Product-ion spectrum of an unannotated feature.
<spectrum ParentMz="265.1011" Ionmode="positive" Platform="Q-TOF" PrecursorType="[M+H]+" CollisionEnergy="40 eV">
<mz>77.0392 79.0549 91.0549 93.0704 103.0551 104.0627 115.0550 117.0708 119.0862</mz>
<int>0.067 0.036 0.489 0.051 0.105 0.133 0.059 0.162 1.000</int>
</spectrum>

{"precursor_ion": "C13H17N2O2S+", "formula": "C13H16N2O2S", "rdbe": "7", "smiles": "Cc1cc(C)c(S(=O)(=O)n2ccc(C)n2)c(C)c1"}
